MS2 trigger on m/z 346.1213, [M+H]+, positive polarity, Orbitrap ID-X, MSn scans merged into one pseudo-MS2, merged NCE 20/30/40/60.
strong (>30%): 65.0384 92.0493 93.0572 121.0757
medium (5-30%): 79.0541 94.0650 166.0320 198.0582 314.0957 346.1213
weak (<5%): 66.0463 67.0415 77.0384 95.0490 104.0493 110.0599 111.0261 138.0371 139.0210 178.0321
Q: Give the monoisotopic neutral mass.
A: 345.1147
Q: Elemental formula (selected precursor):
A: C17H20N3O3S+
Q: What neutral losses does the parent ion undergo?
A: CH4O (methanol) to 314.0957
Q: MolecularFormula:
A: C17H19N3O3S
Q: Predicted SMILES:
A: c1(C(=O)OC)c(NC(=O)CNCc2cccnc2)sc2c1CCC2
